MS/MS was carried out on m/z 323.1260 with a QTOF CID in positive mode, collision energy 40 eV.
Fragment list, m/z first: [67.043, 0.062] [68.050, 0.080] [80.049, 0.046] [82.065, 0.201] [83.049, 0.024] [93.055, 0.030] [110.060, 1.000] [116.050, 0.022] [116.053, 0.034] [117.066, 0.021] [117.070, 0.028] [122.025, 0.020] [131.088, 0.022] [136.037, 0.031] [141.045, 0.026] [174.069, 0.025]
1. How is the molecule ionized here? [M+H]+
2. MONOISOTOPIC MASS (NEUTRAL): 322.1178
3. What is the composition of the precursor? C16H15N6O2+
4. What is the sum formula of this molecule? C16H14N6O2
5. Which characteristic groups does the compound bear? benzene ring, pyrimidine
6. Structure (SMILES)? CCc1cnc(Cn2cnc3c(nnn3-c3ccccc3)c2=O)o1
